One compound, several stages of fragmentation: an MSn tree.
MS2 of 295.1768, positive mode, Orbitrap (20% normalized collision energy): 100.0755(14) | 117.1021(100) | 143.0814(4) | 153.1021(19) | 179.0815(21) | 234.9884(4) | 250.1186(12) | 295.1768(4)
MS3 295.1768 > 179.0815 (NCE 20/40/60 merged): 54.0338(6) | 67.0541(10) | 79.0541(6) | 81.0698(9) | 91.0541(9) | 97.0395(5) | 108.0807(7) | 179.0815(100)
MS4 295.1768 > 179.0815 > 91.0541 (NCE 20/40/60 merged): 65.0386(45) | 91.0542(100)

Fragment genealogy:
C14H23N4O3+ -(C5H12N2O)-> C9H11N2O2+
1. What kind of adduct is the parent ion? [M+H]+
2. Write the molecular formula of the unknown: C14H22N4O3
3. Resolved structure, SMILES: c12onc(NC(=O)NCCC(=O)N(C)C)c1CCCCC2
